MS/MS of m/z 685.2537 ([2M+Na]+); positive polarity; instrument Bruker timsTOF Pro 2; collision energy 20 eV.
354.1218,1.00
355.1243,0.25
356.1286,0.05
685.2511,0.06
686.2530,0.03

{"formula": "C20H17N3O2"}
